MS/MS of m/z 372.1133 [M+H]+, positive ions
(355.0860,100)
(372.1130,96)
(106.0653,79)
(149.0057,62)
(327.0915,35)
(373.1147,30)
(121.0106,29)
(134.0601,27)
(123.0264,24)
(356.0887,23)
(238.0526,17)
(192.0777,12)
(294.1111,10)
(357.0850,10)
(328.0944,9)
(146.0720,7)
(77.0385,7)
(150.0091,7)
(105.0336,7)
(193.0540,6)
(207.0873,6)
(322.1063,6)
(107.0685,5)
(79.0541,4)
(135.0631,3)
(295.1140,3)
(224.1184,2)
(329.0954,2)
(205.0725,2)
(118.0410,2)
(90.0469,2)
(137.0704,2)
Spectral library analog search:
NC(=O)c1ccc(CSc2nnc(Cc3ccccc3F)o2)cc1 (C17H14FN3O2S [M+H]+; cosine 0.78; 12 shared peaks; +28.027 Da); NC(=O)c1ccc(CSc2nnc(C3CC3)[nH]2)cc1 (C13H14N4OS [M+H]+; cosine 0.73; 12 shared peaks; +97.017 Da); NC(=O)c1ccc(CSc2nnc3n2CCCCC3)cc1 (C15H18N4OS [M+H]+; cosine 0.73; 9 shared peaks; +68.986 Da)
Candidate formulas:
C17H23ClNO4P (+1.9 ppm), C17H17N5O3S (+2.2 ppm), C14H16ClF2N7O (-3.4 ppm), C11H17ClF3N7O2 (-6.5 ppm), C15H16F3N5OS (+8.8 ppm); 114 CHNOPSFCl formulas within 10 ppm
Determine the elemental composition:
C17H17N5O3S
What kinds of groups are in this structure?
carboxylic acid; amide; thioether; benzene ring; pyrimidine
Translate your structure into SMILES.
Cc1nc2nc(SCc3ccc(C(N)=O)cc3)nn2c(C)c1CC(=O)O
MS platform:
Bruker timsTOF Pro 2
Which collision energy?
stepped 20/40/60 eV
Collision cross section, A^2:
177.7
